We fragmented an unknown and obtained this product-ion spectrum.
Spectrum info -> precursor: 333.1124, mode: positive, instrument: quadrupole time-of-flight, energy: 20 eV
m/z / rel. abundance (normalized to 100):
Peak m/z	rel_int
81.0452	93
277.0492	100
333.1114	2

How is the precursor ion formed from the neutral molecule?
[M+H]+
Neutral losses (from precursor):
C4H8 (butene) to 277.0492
Write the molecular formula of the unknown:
C16H17ClN4O2
Enter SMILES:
c1ccc(Cl)c(-c2noc(=O)n2Cc2cnn(C(C)(C)C)c2)c1
